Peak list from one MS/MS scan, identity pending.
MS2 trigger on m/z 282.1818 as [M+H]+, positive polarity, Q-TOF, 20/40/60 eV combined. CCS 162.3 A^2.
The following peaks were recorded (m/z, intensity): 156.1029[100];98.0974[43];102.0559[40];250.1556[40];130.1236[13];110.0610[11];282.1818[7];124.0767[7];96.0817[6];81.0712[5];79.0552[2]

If [M+H]+ is correct, the neutral compound is 282.1818 - 1.0073 = 281.1745 Da.
10 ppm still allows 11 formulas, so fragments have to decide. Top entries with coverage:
C11H24FN3O4 -2.0 ppm, 36%
C14H23N3O3 +2.1 ppm, 100%
C12H28NO4P -3.8 ppm, 36%
C9H24ClN7O +5.1 ppm, 36%
C8H24N7O2P +5.7 ppm, 93%
Result: C14H23N3O3 explains the most MS/MS signal at +2.1 ppm, RDBE 5.
The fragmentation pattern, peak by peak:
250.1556 C13H20N3O2+, loss of methanol (CH4O)
156.1029 C8H14NO2+, loss of C6H10N2O
130.1236 C7H16NO+, loss of C7H8N2O2
124.0767 C7H10NO+, loss of C7H14N2O2
110.0610 C6H8NO+, loss of C8H16N2O2
98.0974 C6H12N+, loss of C8H12N2O3
96.0817 C6H10N+, loss of C8H14N2O3
81.0712 C6H9+, loss of C8H15N3O3
Likely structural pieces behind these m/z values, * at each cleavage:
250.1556 *C1CCCN(C(=O)NCCc2cc(C)no2)CC1
156.1029 *C(=O)N1CCCC(OC)CC1
130.1236 *N1CCCC(OC)CC1
124.0767 *C(=O)N1CCCC(*)CC1
We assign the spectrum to 4-methoxy-N-[2-(3-methyl-1,2-oxazol-5-yl)ethyl]azepane-1-carboxamide, formula C14H23N3O3, SMILES C(=O)(NCCc1cc(C)no1)N1CCCC(OC)CC1.
